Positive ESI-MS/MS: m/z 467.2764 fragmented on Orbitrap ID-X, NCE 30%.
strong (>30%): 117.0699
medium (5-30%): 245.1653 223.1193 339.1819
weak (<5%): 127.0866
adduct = [M+H]+
neutral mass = 466.2692
formula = C25H34N6O3
groups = amide; tertiary amine; carbamate; benzene ring; piperazine; pyrimidine
smiles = CC(=O)N1CCN(Cc2ccc(C(C)Nc3nccc(N4C(=O)OCC4C(C)C)n3)cc2)CC1
name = Mutant IDH1 inhibitor
